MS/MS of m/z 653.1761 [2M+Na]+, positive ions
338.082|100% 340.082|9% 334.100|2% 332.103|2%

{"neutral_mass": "315.0929", "formula": "C17H17NO3S", "fragments": "338.082 C17H17NNaO3S+", "instrument": "Bruker timsTOF Pro 2", "collision_energy": "20/40/60 eV combined", "ccs": "257.4"}
